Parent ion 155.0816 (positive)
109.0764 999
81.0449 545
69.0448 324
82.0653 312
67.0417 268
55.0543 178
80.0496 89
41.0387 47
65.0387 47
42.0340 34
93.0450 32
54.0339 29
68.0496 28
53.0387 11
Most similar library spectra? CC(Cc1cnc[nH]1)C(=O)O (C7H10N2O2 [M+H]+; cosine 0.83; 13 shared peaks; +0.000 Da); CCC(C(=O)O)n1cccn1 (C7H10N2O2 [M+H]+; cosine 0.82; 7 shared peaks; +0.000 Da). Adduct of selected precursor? [M+H]+. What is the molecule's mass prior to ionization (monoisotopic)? 154.0742. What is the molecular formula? C7H10N2O2. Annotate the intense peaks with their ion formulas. 109.0764 C6H9N2+; 93.0450 C5H5N2+; 81.0449 C4H5N2+; 80.0496 C5H6N+; 69.0448 C3H5N2+; 55.0543 C4H7+; 41.0387 C3H5+. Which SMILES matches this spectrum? CC(C)(C(=O)O)c1cnc[nH]1. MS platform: Orbitrap ID-X. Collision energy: NCE 60%.
